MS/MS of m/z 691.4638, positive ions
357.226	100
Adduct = [2M+Na]+
Formula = C18H30N4O2
Fragments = 357.226 C18H30N4NaO2+
Instrument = Bruker timsTOF Pro 2
Collision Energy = 20 eV
Ccs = 268.5
